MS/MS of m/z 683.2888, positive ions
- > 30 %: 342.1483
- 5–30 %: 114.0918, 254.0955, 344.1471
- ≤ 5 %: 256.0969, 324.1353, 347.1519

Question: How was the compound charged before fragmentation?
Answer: [2M+H]+
Question: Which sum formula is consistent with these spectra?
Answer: C15H23N3O4S
Question: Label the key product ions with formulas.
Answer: 342.1483 C15H24N3O4S+, 254.0955 C11H16N3O2S+, 114.0918 C6H12NO+
Question: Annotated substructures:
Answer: amide, alcohol, tertiary amine, sulfonamide, benzene ring, piperidine
Question: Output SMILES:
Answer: Cc1cc(S(N)(=O)=O)cc(NC(=O)CN2CCC(O)CC2)c1C
Question: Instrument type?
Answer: Bruker timsTOF Pro 2
Question: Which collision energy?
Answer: 40 eV
Question: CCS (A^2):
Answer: 251.6
